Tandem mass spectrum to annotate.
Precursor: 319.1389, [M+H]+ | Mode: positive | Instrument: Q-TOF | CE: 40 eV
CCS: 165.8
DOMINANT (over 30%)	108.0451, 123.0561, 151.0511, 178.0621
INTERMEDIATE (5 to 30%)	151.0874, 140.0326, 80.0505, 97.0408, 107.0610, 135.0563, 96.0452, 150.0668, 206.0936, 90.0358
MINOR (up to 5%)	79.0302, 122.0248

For [M+H]+ the neutral molecule weighs 319.1389 - 1.0073 = 318.1316.
Taking C13H17F3N4O2 from the 46 candidates at 10 ppm (+4.0 ppm error, RDBE 6).
Subformula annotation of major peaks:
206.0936 C10H12N3O2+, loss of C3H6F3N
178.0621 C8H8N3O2+, loss of C5H10F3N
140.0326 C4H5F3NO+, loss of C9H13N3O
Assign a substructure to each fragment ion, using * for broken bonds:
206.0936 *C(=O)N1CCc2ncnc(OCC)c2C1
178.0621 *Oc1ncnc2c1CN(C(*)=O)CC2
140.0326 *C(=O)N(C)CC(F)(F)F
The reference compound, O(CC)c1ncnc2c1CN(C(=O)N(C)CC(F)(F)F)CC2, has the formula C13H17F3N4O2.
